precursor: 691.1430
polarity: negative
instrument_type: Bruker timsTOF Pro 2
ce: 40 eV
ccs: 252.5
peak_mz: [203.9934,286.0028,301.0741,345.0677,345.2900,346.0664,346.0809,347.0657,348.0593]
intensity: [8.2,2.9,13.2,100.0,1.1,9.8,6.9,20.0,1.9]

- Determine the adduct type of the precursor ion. [2M-H]-
- Anyone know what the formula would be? C14H19ClN2O4S
- formula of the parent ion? C28H37Cl2N4O8S2-
